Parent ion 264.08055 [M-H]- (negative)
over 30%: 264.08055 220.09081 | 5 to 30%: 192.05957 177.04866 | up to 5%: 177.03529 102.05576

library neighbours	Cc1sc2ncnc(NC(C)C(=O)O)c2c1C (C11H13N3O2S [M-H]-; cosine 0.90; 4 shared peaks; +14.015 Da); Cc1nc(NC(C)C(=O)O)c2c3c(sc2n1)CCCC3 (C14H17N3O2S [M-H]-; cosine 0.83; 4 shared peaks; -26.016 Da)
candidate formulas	C10H17FNO4P (-0.4 ppm), C11H17ClFNO3 (-1.0 ppm), C12H15N3O2S (-2.5 ppm), C20H11N (-5.0 ppm); 12 CHNOPSFCl formulas within 5 ppm
formula	C12H15N3O2S
fragments	220.09081 C11H14N3S-, 192.05957 C9H10N3S-, 177.04866 C9H9N2S-
groups	carboxylic acid; thiophene; pyrimidine
smiles	Cc1nc(NC(C)C(=O)O)c2c(C)c(C)sc2n1
instrument	Orbitrap ID-X
collision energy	merged NCE 20/30/60
